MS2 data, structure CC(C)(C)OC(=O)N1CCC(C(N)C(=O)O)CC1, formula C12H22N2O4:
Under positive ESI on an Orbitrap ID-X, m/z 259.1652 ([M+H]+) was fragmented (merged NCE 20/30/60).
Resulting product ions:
30-100%: [96.080 [C6H10N+] 113.107 [C6H13N2+] 185.092 [C8H13N2O3+] 203.103 [C8H15N2O4+]]
5-30%: [141.102 [C7H13N2O+] 142.086 [C7H12NO2+] 159.113 [C7H15N2O2+]]
0-5%: [57.070 [C4H9+] 67.054 [C5H7+] 68.049 [C4H6N+] 79.054 [C6H7+] 81.057 [C5H7N+] 82.065 [C5H8N+] 84.080 [C5H10N+] 94.065 [C6H8N+]]
